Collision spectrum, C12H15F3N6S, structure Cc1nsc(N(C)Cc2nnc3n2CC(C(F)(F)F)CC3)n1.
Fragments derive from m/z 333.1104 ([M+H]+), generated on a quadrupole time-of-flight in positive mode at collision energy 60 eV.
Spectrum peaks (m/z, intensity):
83.0304: 187 = C5H4F+, 101.0177: 663 = C3H5N2S+, 103.0363: 680 = C5H5F2+, 130.0470: 640, 136.0878: 795 = C7H10N3+, 142.0442: 1000 = C5H8N3S+, 192.0754: 403 = C7H9F3N3+, 204.0754: 712 = C8H9F3N3+
Ion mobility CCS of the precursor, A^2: 169.3
